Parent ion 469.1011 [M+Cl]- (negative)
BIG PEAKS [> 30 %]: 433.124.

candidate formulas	C21H23FN2O5S (+1.2 ppm), C14H18ClF3N10O (+2.6 ppm), C12H23FN4O12 (+4.7 ppm); 121 CHNOPSFCl formulas within 5 ppm
formula	C21H23FN2O5S
fragments	433.124 C21H22FN2O5S-
groups	ester, amide, sulfonamide, benzene ring, piperidine, aryl fluoride
smiles	CCOC(=O)c1cccc(S(=O)(=O)N2CCC(C(=O)Nc3ccc(F)cc3)CC2)c1
instrument	Orbitrap ID-X
collision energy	20% (normalized)
